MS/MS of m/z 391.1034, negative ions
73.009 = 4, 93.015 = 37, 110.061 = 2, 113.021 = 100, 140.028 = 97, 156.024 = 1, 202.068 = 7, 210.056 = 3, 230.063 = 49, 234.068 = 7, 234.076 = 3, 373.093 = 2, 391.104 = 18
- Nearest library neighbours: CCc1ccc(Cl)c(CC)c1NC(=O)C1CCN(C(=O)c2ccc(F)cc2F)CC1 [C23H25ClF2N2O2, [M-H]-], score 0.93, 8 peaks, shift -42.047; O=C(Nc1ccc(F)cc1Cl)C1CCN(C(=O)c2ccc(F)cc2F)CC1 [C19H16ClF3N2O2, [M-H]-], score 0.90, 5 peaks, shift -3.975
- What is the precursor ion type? [M-H]-
- Formula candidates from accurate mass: C20H19ClF2N2O2 (+0.9 ppm), C19H24Cl2F2O2 (-3.7 ppm), C14H24Cl2F2N2O4 (+6.5 ppm); 169 CHNOPSFCl formulas within 10 ppm
- Give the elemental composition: C20H19ClF2N2O2
- Structural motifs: amide; benzene ring; piperidine; aryl fluoride; aryl chloride
- Identify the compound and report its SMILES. Cc1c(Cl)cccc1NC(=O)C1CCN(C(=O)c2ccc(F)cc2F)CC1
- MS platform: Bruker timsTOF Pro 2
- Collision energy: 40 eV
- Collision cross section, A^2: 195.2
